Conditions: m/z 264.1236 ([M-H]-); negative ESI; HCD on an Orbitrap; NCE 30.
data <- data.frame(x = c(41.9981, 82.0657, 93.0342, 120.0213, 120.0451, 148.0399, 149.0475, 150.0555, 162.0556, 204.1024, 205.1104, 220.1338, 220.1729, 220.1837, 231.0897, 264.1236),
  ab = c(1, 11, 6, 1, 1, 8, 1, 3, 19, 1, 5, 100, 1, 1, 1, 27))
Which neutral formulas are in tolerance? C14H19NO4 (-2.0 ppm), C15H20FNS (+3.1 ppm), C7H16FN7O3 (+3.8 ppm); 7 CHNOPSFCl formulas within 5 ppm
Top-ranked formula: C14H19NO4
Annotated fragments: 220.1338 C13H18NO2-; 162.0556 C9H8NO2-; 82.0657 C5H8N-
Chemical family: Organic acids and derivatives > Carboxylic acids and derivatives > Amino acids, peptides, and analogues
Any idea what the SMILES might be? COc1ccc(C(=O)NC(CC(C)C)C(=O)O)cc1
